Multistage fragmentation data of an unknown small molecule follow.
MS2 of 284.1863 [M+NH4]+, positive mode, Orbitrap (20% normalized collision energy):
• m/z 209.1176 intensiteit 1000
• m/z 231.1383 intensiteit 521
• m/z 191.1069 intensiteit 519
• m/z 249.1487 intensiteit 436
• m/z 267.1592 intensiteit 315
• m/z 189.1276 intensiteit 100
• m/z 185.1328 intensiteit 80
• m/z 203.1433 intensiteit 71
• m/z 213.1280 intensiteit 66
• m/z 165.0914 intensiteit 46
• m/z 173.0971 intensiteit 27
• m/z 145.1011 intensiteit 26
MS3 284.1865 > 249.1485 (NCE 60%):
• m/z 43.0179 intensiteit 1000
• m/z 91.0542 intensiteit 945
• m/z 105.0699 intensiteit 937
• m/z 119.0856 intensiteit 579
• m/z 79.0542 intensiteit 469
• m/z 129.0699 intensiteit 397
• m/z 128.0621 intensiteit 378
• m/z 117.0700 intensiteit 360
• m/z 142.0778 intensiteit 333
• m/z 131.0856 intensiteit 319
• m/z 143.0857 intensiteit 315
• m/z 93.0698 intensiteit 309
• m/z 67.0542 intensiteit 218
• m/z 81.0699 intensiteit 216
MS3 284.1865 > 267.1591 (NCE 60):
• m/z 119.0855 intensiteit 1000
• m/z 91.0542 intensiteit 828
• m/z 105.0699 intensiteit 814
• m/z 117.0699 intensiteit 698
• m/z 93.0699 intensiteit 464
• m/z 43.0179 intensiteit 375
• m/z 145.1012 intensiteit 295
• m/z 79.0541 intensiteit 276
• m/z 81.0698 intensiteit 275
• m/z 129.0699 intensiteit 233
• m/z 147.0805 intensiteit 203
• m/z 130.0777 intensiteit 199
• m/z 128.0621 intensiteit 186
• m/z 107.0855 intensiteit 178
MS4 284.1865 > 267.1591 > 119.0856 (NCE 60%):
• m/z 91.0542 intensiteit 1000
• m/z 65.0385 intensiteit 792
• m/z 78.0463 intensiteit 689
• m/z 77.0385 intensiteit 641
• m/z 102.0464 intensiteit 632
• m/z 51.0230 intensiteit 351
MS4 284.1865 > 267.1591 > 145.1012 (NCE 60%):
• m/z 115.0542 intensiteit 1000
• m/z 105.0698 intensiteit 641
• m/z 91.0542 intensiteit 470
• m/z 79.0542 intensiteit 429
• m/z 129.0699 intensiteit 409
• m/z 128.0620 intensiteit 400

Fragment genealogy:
C15H26NO4+ -(H5NO)-> C15H21O3+
C15H26NO4+ -(H3N)-> C15H23O4+ -(C6H12O4)-> C9H11+
C15H26NO4+ -(H3N)-> C15H23O4+ -(C4H10O4)-> C11H13+
What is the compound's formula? C15H22O4. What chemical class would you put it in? Organic oxygen compounds > Organooxygen compounds > Alcohols and polyols. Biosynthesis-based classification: Terpenoids > Sesquiterpenoids. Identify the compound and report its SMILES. C=C(C(=O)O)C1CCC2(C)CCC(O)C2(C(C)=O)C1. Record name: Cyperanic acid.
